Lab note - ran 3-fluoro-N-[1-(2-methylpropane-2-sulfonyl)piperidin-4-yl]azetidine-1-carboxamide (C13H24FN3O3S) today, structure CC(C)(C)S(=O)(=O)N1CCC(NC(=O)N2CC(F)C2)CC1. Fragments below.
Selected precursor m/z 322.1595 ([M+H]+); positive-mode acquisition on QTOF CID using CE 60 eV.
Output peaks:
M/Z	76.056	78.034	79.042	80.050	82.066	84.081	102.036	112.022	127.087	130.033
Abund	0.05	0.25	0.25	0.20	0.27	0.55	0.04	1.00	0.30	0.08
label	C3H7FN+	-	-	-	C5H8N+	C5H10N+	C4H5FNO+	-	C6H11N2O+	-
